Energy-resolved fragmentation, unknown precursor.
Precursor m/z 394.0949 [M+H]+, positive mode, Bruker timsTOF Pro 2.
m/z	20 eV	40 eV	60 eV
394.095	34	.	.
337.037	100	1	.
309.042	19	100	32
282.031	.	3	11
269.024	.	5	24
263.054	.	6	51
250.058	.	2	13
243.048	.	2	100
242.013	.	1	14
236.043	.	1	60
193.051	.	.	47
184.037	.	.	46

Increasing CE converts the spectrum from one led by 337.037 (C14H8F3N4OS+) to one led by 243.048 (C12H5F2N4+).
Formula	C17H14F3N5OS
Smiles	C=CCNC(=O)CSc1nc(C(F)(F)F)nc2c1cnn2-c1ccccc1
